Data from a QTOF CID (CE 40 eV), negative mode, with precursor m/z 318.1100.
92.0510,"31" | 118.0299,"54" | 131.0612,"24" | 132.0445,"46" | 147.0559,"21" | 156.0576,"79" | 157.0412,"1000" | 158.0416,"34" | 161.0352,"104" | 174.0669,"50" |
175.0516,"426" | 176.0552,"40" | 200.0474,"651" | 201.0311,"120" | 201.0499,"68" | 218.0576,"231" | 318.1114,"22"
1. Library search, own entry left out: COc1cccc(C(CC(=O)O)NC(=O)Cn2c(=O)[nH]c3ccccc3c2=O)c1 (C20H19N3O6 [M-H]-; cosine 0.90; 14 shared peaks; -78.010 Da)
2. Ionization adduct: [M-H]-
3. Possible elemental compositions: C15H17N3O5 (+1.4 ppm), C11H24F2NO3PS (-3.1 ppm), C11H13N9O3 (+9.8 ppm); 50 CHNOPSFCl formulas within 10 ppm
4. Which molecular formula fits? C15H17N3O5
5. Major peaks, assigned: 218.0576 C10H8N3O3-; 201.0311 C10H5N2O3-; 200.0474 C10H6N3O2-; 175.0516 C9H7N2O2-; 157.0412 C9H5N2O-
6. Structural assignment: COC(=O)CC(C)NC(=O)Cn1c(=O)[nH]c2ccccc2c1=O
7. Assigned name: methyl 3-[2-(2,4-dioxo-1,2,3,4-tetrahydroquinazolin-3-yl)acetamido]butanoate
